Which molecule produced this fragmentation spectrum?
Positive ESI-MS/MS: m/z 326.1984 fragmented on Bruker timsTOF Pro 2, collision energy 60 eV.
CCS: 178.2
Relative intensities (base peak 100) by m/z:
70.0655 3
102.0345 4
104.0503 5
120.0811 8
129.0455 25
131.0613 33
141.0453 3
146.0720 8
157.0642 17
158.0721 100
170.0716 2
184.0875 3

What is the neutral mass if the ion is [M+H]+? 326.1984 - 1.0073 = 325.1911 Da.
Of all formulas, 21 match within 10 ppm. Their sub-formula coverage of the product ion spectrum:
C15H24FN5O2 -0.9 ppm, 29%
C16H28N3O2P -2.4 ppm, 29%
C18H23N5O +2.7 ppm, 100%
C15H27N5OS -7.7 ppm, 29%
Final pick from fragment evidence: C18H23N5O, at +2.7 ppm, RDBE 10.
Fragment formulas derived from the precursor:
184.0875 C11H10N3+, loss of C7H14N2O
158.0721 C9H8N3+, loss of C9H16N2O
146.0720 C8H8N3+, loss of C10H16N2O
131.0613 C8H7N2+, loss of C10H17N3O
129.0455 C8H5N2+, loss of C10H19N3O
70.0655 C4H8N+, loss of C14H16N4O
Bond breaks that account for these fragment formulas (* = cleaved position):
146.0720 *N(*)c1ncnc2ccccc12
131.0613 *c1ncnc2ccccc12
129.0455 *c1ncnc2ccccc12
ID: O=C(NCC=C)N(C)C1CCN(c2ncnc3ccccc23)CC1  FORMULA: C18H23N5O
